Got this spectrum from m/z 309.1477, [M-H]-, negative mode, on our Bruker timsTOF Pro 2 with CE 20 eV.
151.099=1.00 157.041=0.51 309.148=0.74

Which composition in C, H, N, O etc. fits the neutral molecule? C16H18N6O. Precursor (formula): C16H17N6O-. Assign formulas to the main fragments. 157.041 C9H5N2O-, 151.099 C7H11N4-. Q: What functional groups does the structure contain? amide, benzene ring, piperidine, pyrazole. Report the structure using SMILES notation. O=C(Cc1n[nH]c2ccccc12)N1CCCC(c2nnc[nH]2)C1.
